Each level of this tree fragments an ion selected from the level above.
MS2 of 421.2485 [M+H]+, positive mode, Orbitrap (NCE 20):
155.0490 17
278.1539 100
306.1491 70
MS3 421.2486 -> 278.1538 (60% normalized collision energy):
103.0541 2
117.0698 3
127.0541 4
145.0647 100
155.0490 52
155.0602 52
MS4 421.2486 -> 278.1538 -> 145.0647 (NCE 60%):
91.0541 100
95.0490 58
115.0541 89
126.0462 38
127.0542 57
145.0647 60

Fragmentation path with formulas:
C26H33N2O3+ -(C7H13NO2)-> C19H20NO+ -(C9H11N)-> C10H9O+
1. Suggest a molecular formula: C26H32N2O3
2. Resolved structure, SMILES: O=C(C1CC2CCCCC2N1C(=O)c1ccc2ccccc2c1)N1CCCC(O)CC1
